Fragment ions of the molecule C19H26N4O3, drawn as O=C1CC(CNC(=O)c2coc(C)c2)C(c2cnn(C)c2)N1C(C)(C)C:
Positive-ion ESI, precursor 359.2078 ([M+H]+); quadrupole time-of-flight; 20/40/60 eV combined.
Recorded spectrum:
178.098 100 = C9H12N3O+
234.161 38 = C13H20N3O+
166.098 29 = C8H12N3O+
161.071 26 = C9H9N2O+
121.076 24 = C7H9N2+
222.160 22 = C12H20N3O+
133.076 21 = C8H9N2+
109.029 14 = C6H5O2+
149.072 6 = C8H9N2O+
95.061 5 = C5H7N2+
135.092 5 = C8H11N2+
106.065 4 = C7H8N+
119.061 4 = C7H7N2+
359.208 4 = C19H27N4O3+
Collision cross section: 188.6
